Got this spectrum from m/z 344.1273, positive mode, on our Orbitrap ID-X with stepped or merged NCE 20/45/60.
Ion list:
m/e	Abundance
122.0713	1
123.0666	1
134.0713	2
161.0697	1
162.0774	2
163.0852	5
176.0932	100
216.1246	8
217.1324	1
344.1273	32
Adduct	[M+H]+
Formula	C17H18ClN5O
Smiles	CCc1cc(N2CCC(Oc3ccc(Cl)cc3)C2)n2ncnc2n1
Name	3-(4-chlorophenoxy)-1-{5-ethyl-[1,2,4]triazolo[1,5-a]pyrimidin-7-yl}pyrrolidine
